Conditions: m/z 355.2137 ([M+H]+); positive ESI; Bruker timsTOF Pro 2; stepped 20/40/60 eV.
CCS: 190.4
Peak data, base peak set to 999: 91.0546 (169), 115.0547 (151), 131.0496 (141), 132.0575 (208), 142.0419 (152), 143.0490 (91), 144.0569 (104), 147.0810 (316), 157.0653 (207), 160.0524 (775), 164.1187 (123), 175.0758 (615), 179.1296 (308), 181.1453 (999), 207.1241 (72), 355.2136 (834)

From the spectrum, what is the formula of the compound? C20H26N4O2. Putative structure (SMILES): c1cc(C2CC2C(=O)N2CCC(c3n[nH]c(CC)n3)CC2)ccc1OC.
